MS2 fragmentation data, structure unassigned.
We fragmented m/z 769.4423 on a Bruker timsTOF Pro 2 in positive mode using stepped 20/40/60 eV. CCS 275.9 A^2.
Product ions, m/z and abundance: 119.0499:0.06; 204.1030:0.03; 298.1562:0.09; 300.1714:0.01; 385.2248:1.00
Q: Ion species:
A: [2M+H]+
Q: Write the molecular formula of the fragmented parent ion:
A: C42H57N8O6+
Q: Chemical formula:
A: C21H28N4O3
Q: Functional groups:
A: amide, alcohol, tertiary amine, benzene ring, morpholine, pyrrolidine, pyrazole
Q: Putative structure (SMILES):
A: Cn1cc(C2CN(C(=O)c3cccc(CN4CCOCC4)c3)CC2CO)cn1
